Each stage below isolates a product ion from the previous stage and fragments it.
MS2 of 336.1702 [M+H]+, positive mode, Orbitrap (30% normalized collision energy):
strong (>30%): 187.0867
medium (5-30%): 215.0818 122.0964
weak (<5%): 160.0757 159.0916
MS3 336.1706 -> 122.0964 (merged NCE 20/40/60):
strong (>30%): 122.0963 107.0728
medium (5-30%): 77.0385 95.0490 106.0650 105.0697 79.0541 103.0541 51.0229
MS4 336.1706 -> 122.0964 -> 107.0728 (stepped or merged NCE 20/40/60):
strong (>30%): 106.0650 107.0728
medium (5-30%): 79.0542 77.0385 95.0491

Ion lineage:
C20H22N3O2+ -(C12H10N2O2)-> C8H12N+ -(CH3)-> C7H9N+
Formula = C20H21N3O2
Smiles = c1cc(C)ccc1-c1cc(=O)n(CC(=O)Nc2ccc(C)c(C)c2)[nH]1
Name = N-(3,4-DIMETHYLPHENYL)-2-[3-(4-METHYLPHENYL)-5-OXO-2,5-DIHYDRO-1H-PYRAZOL-1-YL]ACETAMIDE
